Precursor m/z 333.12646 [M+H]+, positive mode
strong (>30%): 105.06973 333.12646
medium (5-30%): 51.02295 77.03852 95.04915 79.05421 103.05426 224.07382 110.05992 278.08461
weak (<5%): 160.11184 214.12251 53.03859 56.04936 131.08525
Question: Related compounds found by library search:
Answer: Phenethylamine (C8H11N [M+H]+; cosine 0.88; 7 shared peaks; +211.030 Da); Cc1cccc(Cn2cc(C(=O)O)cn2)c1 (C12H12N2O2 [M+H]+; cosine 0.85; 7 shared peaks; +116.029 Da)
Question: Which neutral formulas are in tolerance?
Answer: C17H20N2O3S (-0.8 ppm), C12H27Cl2N2O2P (+1.4 ppm), C13H23ClF2O5 (-3.1 ppm); 36 CHNOPSFCl formulas within 5 ppm
Question: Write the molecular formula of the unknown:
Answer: C17H20N2O3S
Question: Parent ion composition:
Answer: C17H21N2O3S+
Question: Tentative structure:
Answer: Cc1cc(OC2CN(S(=O)(=O)CCc3ccccc3)C2)ccn1
Question: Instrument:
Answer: Orbitrap ID-X, MSn scans merged into one pseudo-MS2
Question: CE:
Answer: merged NCE 20/30/40/60
